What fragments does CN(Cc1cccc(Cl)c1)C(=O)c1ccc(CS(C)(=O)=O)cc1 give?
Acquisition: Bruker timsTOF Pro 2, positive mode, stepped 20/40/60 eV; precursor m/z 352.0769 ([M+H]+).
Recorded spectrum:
mass:
89.039 107.049 118.041 120.081 125.016 148.076 272.084 273.091 274.089 352.077
abundance:
149 226 207 349 1000 312 163 360 131 729
label:
[C7H5+] [C7H7O+] - [C8H10N+] [C7H6Cl+] [C9H10NO+] [C16H15ClNO+] - [C15H16NO2S+] [C17H19ClNO3S+]
CCS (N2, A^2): 182.3
